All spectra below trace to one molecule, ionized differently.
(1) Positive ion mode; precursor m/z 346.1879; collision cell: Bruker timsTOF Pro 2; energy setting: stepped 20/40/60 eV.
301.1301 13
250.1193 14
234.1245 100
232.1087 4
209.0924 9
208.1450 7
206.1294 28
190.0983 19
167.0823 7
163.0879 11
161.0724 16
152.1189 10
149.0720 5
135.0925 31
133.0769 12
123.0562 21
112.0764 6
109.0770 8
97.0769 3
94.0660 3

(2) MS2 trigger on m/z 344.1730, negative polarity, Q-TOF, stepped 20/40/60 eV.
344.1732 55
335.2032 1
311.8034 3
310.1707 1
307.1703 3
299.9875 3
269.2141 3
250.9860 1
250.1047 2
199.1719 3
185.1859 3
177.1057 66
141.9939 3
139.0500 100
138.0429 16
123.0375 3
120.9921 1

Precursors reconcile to 345.1806 from 346.1879 as [M+H]+; 345.1803 from 344.1730 as [M-H]-.
Formula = C17H23N5O3
Fragments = from the [M+H]+ precursor, 234.1245 C12H16N3O2+, 206.1294 C11H16N3O+, 190.0983 C10H12N3O+, 135.0925 C8H11N2+, 123.0562 C6H7N2O+
Smiles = CCN1C(=O)CC(C(=O)Nc2c(C)noc2C)C1c1cnn(C)c1C
